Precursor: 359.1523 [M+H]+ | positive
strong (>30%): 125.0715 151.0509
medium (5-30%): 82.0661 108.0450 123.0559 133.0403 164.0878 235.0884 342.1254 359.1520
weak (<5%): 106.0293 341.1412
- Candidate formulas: C12H27ClN4O4S (+2.4 ppm), C18H19FN4O3 (+2.5 ppm), C15H23ClF4N2O (+4.2 ppm), C19H28Cl2O2 (-4.5 ppm), C13H26O11 (-6.9 ppm); 74 CHNOPSFCl formulas within 10 ppm
- Molecular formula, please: C18H19FN4O3
- Connectivity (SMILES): Cn1cc(C(N)=O)cc1C(=O)NC1CCCN(c2ccccc2F)C1=O
- Which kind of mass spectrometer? Bruker timsTOF Pro 2
- Energy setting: stepped 20/40/60 eV
- CCS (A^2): 188.3
